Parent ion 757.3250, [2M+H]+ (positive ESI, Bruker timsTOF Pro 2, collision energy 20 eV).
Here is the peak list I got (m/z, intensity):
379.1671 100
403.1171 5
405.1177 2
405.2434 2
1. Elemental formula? C22H22N2O4
